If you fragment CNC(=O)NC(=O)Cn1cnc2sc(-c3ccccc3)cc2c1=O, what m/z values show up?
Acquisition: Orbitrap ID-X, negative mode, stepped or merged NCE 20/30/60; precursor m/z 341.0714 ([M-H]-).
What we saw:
m/z	RA [%]	annotation
284.049	100	C14H10N3O2S-
41.998	81	CNO-
200.017	54
227.028	51	C12H7N2OS-
341.070	35	C16H13N4O3S-
241.043	16	C13H9N2OS-
83.025	16	C3H3N2O-
159.027	6
99.019	4	C3H3N2O2-
140.051	3
267.022	2	C14H7N2O2S-
